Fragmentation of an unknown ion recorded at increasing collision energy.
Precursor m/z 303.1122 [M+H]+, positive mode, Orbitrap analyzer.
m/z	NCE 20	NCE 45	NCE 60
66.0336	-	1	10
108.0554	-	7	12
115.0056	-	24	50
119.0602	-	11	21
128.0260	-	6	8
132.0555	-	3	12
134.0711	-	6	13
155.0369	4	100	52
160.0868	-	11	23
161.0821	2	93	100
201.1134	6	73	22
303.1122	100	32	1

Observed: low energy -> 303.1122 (C14H16ClN6+) base peak; high energy -> 161.0821 (C8H9N4+) base peak.
Which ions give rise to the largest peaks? 201.1134 C11H13N4+, 161.0821 C8H9N4+, 160.0868 C9H10N3+, 155.0369 C7H8ClN2+, 134.0711 C7H8N3+, 132.0555 C7H6N3+, 119.0602 C7H7N2+, 115.0056 C4H4ClN2+. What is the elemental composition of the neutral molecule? C14H15ClN6. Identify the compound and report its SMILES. Cc1cc(N2CC(Cn3cc(Cl)cn3)C2)n2nccc2n1. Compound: 4-chloro-1-[(1-{5-methylpyrazolo[1,5-a]pyrimidin-7-yl}azetidin-3-yl)methyl]-1H-pyrazole.
